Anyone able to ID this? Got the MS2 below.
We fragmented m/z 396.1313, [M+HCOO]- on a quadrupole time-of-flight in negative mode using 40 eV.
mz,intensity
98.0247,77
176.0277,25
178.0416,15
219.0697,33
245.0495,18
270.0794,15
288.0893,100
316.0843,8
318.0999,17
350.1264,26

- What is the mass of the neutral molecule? 351.1350
- Molecular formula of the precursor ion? C18H23ClN3O5-
- Which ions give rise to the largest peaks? 350.1264 C17H21ClN3O3-; 318.0999 C16H17ClN3O2-; 288.0893 C15H15ClN3O-; 270.0794 C15H13ClN3-; 245.0495 C13H10ClN2O-; 219.0697 C12H12ClN2-; 176.0277 C10H7ClN-; 98.0247 C4H4NO2-
- Fragment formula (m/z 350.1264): C17H21ClN3O3-
- What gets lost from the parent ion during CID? CH2O2 (formic acid from the adduct) to 350.1264
- Candidate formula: C17H22ClN3O3
- DBE: 8
- Which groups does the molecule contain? amide; alcohol; methoxy; benzene ring; pyrazole; aryl chloride
- Write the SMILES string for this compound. COCC(CO)NC(=O)Cc1c(C)nn(-c2ccc(Cl)cc2)c1C
